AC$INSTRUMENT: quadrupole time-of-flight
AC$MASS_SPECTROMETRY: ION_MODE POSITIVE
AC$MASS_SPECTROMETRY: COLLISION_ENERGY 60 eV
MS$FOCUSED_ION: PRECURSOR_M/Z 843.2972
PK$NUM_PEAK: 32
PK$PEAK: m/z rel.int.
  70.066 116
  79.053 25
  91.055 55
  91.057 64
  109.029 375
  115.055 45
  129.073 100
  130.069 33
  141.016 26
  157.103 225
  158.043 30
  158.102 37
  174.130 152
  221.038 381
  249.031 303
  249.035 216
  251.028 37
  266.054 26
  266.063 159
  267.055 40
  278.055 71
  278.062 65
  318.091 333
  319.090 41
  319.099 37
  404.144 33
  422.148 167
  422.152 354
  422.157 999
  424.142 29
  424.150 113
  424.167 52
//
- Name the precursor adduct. [2M+H]+
- Which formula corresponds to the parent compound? C23H23N3O3S
- What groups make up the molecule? amide; benzene ring; pyrrolidine; furan; thiazole
- Molecular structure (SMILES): Cc1occc1C(=O)Nc1nc(CC(=O)N2CCCC2C=Cc2ccccc2)cs1
